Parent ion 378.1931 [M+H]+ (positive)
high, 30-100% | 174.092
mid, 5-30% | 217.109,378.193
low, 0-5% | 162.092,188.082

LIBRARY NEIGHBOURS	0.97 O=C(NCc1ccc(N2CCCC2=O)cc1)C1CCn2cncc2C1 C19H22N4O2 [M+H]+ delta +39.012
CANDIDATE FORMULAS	C21H23N5O2 (+1.7 ppm), C16H21F2N9 (-7.9 ppm), C10H29Cl2N9O2 (+9.8 ppm); 61 CHNOPSFCl formulas within 10 ppm
FORMULA	C21H23N5O2
PRECURSOR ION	C21H24N5O2+
FRAGMENTS	217.109 C11H13N4O+; 188.082 C10H10N3O+; 174.092 C11H12NO+; 162.092 C10H12NO+
SMILES	Cc1nc2c(cc1C(=O)NCc1ccc(N3CCCC3=O)cc1)c(C)nn2C
INSTRUMENT	Bruker timsTOF Pro 2
COLLISION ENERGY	20 eV
CCS	182.7
